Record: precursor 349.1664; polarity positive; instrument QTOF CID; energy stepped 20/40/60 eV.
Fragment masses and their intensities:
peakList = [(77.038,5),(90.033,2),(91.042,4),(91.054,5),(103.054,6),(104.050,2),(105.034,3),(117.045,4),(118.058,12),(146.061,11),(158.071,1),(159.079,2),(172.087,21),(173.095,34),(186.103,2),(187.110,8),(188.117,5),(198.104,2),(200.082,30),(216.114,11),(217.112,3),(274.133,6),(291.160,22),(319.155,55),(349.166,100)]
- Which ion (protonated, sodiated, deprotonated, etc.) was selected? [M+H]+
- What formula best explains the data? C20H20N4O2
- Candidate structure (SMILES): c1(-c2n[nH]c(CC)n2)ccc(C(=O)NC2(c3ccccc3)COC2)cc1
- Which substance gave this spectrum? 4-(5-ethyl-1H-1,2,4-triazol-3-yl)-N-(3-phenyloxetan-3-yl)benzamide
